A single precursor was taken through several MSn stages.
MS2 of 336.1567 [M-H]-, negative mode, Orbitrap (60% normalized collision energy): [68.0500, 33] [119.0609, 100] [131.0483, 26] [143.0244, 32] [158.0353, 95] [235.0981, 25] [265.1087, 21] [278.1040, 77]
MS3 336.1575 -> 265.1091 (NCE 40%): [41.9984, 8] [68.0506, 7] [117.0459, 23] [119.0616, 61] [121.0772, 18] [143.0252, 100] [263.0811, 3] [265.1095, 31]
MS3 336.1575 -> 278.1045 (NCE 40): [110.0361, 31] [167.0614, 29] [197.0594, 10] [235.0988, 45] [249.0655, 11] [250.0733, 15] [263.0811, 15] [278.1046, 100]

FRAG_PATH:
C17H18N7O- -(C2H6N2)-> C15H12N5O-
Question: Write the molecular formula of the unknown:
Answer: C17H19N7O
Question: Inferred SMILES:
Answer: CCn1nnnc1-c1cccc(NC(=O)c2cnc3n2CCCC3)c1
